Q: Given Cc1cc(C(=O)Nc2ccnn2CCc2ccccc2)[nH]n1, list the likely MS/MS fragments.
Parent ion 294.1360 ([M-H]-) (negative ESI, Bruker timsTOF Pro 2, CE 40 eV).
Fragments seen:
190.073 , 147 C8H8N5O-; 108.021 , 999 C4H2N3O-; 81.046 , 92 C4H5N2-
